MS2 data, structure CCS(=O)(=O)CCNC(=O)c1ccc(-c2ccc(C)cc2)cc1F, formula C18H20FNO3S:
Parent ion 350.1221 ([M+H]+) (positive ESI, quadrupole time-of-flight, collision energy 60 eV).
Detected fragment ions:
strong (>30%): 165.0706 170.0534 [C12H7F+] 213.0718 [C14H10FO+]
medium (5-30%): 183.0614 [C13H8F+] 184.0687 [C13H9F+] 185.0767 [C13H10F+]
weak (<5%): 152.0635 169.0455 [C12H6F+]
